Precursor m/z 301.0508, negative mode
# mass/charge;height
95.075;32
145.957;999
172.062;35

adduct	[M-H]-
candidate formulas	C13H16Cl2N2O2 (-2.7 ppm), C12H7F5N4 (-3.3 ppm), C13H11N4O3P (+4.0 ppm), C17H15FS2 (-6.1 ppm), C12H15O7P (+8.4 ppm); 68 CHNOPSFCl formulas within 10 ppm
formula	C13H16Cl2N2O2
groups	amide, pyridine, aryl chloride
name	3,5-dichloro-N-(2,2-dimethyloxan-4-yl)pyridine-4-carboxamide
smiles	CC1(C)CC(NC(=O)c2c(Cl)cncc2Cl)CCO1
instrument	Bruker timsTOF Pro 2
collision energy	40 eV
ccs	166.7
